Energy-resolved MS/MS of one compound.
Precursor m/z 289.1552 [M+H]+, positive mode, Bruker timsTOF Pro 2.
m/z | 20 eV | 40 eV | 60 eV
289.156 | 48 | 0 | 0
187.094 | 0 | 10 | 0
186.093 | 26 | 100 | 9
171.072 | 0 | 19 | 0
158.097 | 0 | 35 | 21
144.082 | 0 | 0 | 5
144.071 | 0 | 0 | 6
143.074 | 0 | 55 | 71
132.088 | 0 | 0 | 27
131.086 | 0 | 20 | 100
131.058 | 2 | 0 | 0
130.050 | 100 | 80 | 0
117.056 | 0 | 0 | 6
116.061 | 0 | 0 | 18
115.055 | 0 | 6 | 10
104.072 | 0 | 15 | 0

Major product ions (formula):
186.093 C12H12NO+, 158.097 C11H12N+, 143.074 C10H9N+, 130.050 C5H8NO3+, 104.072 C4H10NO2+
What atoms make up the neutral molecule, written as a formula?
C16H20N2O3
Predicted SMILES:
CC(C)c1ccc2cc(C(=O)N3CC(O)C(O)C3)[nH]c2c1
